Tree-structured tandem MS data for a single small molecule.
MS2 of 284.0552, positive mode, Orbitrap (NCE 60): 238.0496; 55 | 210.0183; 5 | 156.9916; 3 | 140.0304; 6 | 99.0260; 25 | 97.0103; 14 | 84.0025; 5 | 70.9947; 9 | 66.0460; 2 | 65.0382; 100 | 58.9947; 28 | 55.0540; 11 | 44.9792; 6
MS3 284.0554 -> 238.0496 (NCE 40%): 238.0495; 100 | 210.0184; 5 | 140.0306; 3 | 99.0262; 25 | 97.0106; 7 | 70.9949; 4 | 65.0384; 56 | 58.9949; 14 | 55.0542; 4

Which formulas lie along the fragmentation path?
C13H12F2NO2S+ -(CH2O2)-> C12H10F2NS+
Which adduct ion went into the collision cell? [M+H]+
Best-fit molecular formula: C13H11F2NO2S
In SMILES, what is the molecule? CC(C)(C(=O)O)c1csc(-c2c(F)cccc2F)n1
